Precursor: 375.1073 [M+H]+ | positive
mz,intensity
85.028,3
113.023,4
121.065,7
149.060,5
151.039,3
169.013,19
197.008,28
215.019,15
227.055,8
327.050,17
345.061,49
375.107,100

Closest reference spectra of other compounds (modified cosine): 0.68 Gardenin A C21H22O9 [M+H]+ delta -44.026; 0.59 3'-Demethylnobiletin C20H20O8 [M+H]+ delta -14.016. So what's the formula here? C19H18O8. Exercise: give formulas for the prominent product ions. 345.061 C17H13O8+, 327.050 C17H11O7+. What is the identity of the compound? Skullcapflavone II. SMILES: COc1cccc(O)c1-c1cc(=O)c2c(O)c(OC)c(OC)c(OC)c2o1. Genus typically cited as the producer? Scutellaria. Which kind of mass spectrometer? Orbitrap ID-X, MSn scans merged into one pseudo-MS2. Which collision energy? NCE 20/40/45/60 merged.
